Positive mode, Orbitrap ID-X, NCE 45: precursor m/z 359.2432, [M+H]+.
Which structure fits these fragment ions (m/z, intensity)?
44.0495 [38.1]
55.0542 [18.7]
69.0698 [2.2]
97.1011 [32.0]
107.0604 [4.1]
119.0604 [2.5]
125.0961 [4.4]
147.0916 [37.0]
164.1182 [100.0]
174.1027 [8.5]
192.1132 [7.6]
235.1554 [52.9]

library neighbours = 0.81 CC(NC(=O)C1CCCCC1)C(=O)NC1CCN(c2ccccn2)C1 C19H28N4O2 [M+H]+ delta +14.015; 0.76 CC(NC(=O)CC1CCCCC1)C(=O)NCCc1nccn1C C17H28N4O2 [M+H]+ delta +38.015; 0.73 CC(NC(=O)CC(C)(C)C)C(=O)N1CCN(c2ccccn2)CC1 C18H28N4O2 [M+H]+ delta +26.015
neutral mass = 358.2369
candidate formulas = C17H34ClF3N2 (-0.9 ppm), C19H34O6 (+1.1 ppm), C20H30N4O2 (-2.7 ppm), C13H30N10S (-4.6 ppm); 14 CHNOPSFCl formulas within 5 ppm
formula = C20H30N4O2
smiles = CC(NC(=O)CC1CCCCC1)C(=O)NC1CCN(c2ccccn2)C1
